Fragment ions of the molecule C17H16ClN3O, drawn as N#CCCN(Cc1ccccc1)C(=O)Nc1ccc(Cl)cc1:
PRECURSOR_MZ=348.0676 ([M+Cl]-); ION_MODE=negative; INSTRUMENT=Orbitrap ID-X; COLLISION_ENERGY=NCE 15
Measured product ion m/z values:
- Major, >30%: 259.0647 [C14H12ClN2O-]; 126.0116 [C6H5ClN-]
- Moderate, 5-30%: 312.0918 [C17H15ClN3O-]
